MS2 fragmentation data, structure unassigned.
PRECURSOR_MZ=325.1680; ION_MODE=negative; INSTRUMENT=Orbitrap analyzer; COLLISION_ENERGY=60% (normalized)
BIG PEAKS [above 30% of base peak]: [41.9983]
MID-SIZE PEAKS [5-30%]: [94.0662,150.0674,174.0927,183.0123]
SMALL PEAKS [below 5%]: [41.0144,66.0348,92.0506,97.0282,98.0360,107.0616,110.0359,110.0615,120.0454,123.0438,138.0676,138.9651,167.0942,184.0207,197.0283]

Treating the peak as [M-H]- leaves a neutral of 325.1680 + 1.0073 = 326.1753 Da.
Candidate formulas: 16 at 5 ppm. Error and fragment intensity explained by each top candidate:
C15H23FN4O3 -0.4 ppm, 90%
C9H24FN8O2P +2.7 ppm, 75%
C18H22N4O2 +3.1 ppm, 90%
Fragment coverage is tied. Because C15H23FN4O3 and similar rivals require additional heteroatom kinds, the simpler C18H22N4O2 is chosen (+3.1 ppm; RDBE 10).
Which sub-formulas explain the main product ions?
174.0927 C11H12NO-, loss of C7H9N3O
150.0674 C7H8N3O-, loss of C11H13NO
97.0282 C3H3N3O-, loss of C15H18NO
94.0662 C6H8N-, loss of C12H13N3O2
41.9983 CNO-, loss of C17H21N3O; cyanate
Each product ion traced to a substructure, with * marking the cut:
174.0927 *N(*)C(=O)c1ccc2c(c1)CCCC2
150.0674 *CCCCC(*)c1nc(=O)[nH][nH]1
97.0282 *C(*)c1nc(=O)[nH][nH]1
It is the C18H22N4O2 compound drawn as O=C(c1ccc2c(c1)CCCC2)N1CCCCC1c1nc(=O)[nH][nH]1.
